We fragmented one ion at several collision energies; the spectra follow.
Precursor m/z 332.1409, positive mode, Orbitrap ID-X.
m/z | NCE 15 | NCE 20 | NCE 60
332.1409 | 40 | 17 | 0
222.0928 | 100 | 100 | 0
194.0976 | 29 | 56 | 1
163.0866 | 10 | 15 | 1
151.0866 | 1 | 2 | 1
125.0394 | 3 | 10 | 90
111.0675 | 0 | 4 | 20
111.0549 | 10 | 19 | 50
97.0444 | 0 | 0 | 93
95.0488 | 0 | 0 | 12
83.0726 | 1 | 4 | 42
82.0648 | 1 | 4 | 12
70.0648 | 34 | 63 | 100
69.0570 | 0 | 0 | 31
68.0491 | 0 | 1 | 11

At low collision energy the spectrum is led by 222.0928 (C12H13FNO2+); at high energy, 70.0648 (C4H8N+) takes over.
Question: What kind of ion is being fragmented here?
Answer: [M+H]+
Question: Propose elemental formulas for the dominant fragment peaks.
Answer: 222.0928 C12H13FNO2+; 194.0976 C11H13FNO+; 163.0866 C9H11N2O+; 125.0394 C7H6FO+; 111.0675 C6H9NO+; 111.0549 C5H7N2O+; 97.0444 C6H6F+; 95.0488 C6H7O+
Question: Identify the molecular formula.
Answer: C17H18FN3O3
Question: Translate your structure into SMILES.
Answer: Cc1ccc(OC2CCN(C(=O)COc3ccccc3F)C2)nn1
